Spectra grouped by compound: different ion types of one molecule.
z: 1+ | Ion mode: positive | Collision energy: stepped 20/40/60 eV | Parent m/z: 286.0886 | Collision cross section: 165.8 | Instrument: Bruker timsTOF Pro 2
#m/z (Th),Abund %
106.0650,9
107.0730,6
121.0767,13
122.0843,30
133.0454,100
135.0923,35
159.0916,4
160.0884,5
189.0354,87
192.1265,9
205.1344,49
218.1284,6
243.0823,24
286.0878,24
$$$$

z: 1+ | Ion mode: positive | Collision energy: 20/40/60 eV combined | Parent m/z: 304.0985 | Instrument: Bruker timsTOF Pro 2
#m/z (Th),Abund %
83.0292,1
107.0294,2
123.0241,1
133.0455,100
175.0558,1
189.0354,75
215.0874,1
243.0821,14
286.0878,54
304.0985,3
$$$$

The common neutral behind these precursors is 303.0919 from 286.0886 as [M+H-H2O]+; 303.0912 from 304.0985 as [M+H]+.
Question: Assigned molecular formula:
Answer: C16H14FNO4
Question: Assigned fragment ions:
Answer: from the [M+H]+ precursor, 286.0878 C16H13FNO3+; 243.0821 C15H12FO2+; 189.0354 C11H6FO2+; 133.0455 C9H6F+
Question: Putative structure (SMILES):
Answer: c1cc(-c2ccc(C(=O)NCC3(C(=O)O)CC3)o2)ccc1F
